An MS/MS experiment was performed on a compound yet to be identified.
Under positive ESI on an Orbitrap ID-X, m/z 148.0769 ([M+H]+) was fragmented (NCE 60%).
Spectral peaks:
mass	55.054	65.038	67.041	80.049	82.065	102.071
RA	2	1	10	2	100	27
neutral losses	CH2O2 (formic acid (or H2O + CO)) to 102.071
formula	C6H10FNO2
smiles	CN1CC(F)CC1C(=O)O
